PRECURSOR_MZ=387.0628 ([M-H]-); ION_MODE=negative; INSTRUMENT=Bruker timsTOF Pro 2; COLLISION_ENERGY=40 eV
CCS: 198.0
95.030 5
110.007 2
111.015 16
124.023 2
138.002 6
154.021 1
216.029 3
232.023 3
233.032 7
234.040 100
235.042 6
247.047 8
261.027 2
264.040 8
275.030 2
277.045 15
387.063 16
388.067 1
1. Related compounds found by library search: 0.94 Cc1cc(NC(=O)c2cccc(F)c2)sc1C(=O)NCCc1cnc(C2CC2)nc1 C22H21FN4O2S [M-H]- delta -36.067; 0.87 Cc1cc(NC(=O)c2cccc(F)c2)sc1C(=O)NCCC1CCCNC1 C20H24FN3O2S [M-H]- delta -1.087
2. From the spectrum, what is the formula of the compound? C19H17FN2O2S2
3. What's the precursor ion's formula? C19H16FN2O2S2-
4. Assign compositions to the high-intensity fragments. 277.045 C13H10FN2O2S-, 264.040 C12H12N2OS2-, 234.040 C12H9FNOS-, 233.032 C12H8FNOS-, 138.002 C6H4NOS-, 111.015 C5H5NS-, 95.030 C6H4F-
5. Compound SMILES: Cc1cc(NC(=O)c2cccc(F)c2)sc1C(=O)NCCc1cccs1
6. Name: 5-(3-fluorobenzamido)-3-methyl-N-[2-(thiophen-2-yl)ethyl]thiophene-2-carboxamide
